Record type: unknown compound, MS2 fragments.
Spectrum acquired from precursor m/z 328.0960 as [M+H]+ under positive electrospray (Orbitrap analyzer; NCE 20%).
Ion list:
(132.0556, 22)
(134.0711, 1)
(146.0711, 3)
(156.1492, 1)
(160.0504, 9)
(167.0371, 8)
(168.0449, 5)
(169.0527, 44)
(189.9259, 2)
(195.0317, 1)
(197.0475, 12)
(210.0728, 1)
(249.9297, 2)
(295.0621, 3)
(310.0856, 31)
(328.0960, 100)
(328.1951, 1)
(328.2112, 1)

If [M+H]+ is correct, the neutral compound is 328.0960 - 1.0073 = 327.0887 Da.
Taking C16H14ClN5O from the 34 candidates at 5 ppm (+0.1 ppm error, RDBE 12).
Formulas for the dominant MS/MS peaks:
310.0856 C16H13ClN5+, loss of water (H2O)
197.0475 C9H10ClN2O+, loss of C7H5N3
169.0527 C8H10ClN2+, loss of C8H5N3O
167.0371 C8H8ClN2+, loss of C8H7N3O
160.0504 C8H6N3O+, loss of C8H9ClN2
132.0556 C7H6N3+, loss of C9H9ClN2O
Pieces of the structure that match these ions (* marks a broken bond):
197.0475 *C(=O)Nc1cccc(Cl)c1N(C)C
169.0527 *Nc1cccc(Cl)c1N(C)C
167.0371 *Nc1cccc(Cl)c1N(C)C
160.0504 *C(=O)c1nnc2ccccc2n1
Final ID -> CN(C)c1c(Cl)cccc1NC(=O)c1nnc2ccccc2n1 | C16H14ClN5O
Remember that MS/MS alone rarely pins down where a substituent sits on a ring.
